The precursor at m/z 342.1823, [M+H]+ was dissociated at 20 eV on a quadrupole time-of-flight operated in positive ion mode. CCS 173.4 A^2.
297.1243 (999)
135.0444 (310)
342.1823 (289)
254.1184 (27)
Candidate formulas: C19H23N3O3 (+3.2 ppm), C14H32ClN3S2 (+7.1 ppm), C19H26ClF2N (+8.3 ppm), C16H25ClFN5 (-9.5 ppm); 40 CHNOPSFCl formulas within 10 ppm
Deduce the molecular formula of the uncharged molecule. C19H23N3O3
Give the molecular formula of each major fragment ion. 297.1243 C17H17N2O3+; 135.0444 C8H7O2+
Putative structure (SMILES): CN(C)Cc1ccc(CNC(=O)NCc2ccc3c(c2)OCO3)cc1
Which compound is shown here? 3-[(1,3-dioxaindan-5-yl)methyl]-1-({4-[(dimethylamino)methyl]phenyl}methyl)urea
